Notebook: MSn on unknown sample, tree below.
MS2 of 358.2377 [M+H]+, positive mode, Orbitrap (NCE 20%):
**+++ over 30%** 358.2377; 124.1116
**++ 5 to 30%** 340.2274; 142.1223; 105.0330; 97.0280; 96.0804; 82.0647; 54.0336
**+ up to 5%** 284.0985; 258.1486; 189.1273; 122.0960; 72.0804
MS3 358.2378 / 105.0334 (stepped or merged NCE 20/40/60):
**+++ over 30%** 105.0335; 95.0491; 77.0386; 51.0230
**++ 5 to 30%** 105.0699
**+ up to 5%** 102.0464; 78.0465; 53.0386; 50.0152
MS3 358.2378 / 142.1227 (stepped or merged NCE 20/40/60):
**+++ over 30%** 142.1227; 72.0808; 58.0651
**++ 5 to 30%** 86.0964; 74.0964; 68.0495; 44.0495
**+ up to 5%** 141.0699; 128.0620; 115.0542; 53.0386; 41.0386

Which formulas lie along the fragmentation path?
C22H32NO3+, minus C15H27NO2 gives C7H5O+
C22H32NO3+, minus C14H16O2 gives C8H16NO+
1. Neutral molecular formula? C22H31NO3
2. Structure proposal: CCN(CC)CC#CCOC(=O)C(O)(c1ccccc1)C1CCCCC1
3. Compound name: oxybutynin
